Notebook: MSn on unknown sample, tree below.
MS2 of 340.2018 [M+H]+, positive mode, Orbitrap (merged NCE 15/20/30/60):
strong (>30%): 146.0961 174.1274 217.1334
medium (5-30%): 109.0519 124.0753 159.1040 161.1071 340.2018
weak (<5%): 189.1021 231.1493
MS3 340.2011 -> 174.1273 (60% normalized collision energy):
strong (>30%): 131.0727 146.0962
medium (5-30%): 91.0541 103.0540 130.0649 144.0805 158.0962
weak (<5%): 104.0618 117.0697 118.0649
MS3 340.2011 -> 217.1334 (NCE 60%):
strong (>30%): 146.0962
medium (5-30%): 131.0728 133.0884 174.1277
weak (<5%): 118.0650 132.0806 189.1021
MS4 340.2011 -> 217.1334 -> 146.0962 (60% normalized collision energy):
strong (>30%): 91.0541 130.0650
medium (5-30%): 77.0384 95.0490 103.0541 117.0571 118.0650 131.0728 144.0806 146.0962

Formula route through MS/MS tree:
C20H26N3O2+ -(C8H10N2O2)-> C12H16N+
C20H26N3O2+ -(C7H9NO)-> C13H17N2O+ -(C3H5NO)-> C10H12N+
Write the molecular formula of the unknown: C20H25N3O2
Enter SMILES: COc1ccccc1NC(=O)NCCc1ccc2c(c1)CCCN2C
